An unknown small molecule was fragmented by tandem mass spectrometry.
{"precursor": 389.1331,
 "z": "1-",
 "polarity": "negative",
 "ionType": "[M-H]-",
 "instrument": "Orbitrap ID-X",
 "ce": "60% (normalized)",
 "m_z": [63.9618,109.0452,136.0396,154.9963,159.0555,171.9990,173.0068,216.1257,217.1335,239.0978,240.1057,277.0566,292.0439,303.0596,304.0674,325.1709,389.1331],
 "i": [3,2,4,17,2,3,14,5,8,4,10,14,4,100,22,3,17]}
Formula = C20H23FN2O3S
Smiles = Cc1cc(F)ccc1S(=O)(=O)Nc1ccc2c(c1)N(C(=O)C(C)(C)C)CC2
